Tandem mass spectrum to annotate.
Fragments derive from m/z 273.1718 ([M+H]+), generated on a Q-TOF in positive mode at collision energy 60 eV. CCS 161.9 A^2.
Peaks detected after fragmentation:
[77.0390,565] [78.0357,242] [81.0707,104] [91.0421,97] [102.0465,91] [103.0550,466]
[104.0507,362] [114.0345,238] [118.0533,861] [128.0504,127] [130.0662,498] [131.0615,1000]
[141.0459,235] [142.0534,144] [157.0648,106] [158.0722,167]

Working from [M+H]+: M = 273.1718 - 1.0073 = 272.1645 Da.
The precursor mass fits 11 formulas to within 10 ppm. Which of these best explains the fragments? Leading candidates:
C12H21FN4O2 -1.2 ppm, 21%
C15H20N4O +3.0 ppm, 94%
C8H17FN10 +8.7 ppm, 72%
Fragment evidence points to C15H20N4O; deviation +3.0 ppm, 8 rings plus double bonds.
Top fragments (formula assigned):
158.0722 C9H8N3+, loss of C6H13NO
142.0534 C9H6N2+, loss of C6H15N2O
141.0459 C9H5N2+, loss of C6H16N2O
131.0615 C8H7N2+, loss of C7H14N2O
118.0533 C7H6N2+, loss of C8H15N2O
81.0707 C6H9+, loss of C9H12N4O
78.0357 C5H4N+, loss of C10H17N3O
Possible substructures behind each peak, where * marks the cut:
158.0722 *Cc1c[nH]nc1-c1cccnc1
78.0357 *c1cccnc1
Structure: CC1(CNCc2c[nH]nc2-c2cccnc2)CCCO1 (C15H20N4O).
